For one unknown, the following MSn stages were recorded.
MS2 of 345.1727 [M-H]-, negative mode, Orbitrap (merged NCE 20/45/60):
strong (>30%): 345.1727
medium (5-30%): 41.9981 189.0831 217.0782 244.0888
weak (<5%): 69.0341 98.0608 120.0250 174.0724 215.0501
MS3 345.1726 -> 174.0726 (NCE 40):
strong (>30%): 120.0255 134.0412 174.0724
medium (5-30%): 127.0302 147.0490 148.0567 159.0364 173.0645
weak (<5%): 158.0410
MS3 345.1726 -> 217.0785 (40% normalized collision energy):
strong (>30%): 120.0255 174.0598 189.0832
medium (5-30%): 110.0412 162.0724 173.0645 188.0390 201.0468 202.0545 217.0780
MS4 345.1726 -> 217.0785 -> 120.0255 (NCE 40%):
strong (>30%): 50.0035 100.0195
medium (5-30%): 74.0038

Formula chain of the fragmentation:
C18H22FN4O2- -(C7H13N3O2)-> C11H9FN-
C18H22FN4O2- -(C6H12N2O)-> C12H10FN2O-
Which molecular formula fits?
C18H23FN4O2
Proposed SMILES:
C1CN(C(=O)Nc2cnn(-c3cccc(F)c3)c2CCC)CCC1O
